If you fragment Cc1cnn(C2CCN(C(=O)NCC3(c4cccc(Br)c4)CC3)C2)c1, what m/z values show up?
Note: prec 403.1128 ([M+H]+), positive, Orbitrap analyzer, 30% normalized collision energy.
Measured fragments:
70.065=4 C4H8N+
83.060=3 C4H7N2+
130.077=4 C10H10+
135.091=7 C8H11N2+
152.118=20 C8H14N3+
178.097=100 C9H12N3O+
195.124=3 C9H15N4O+
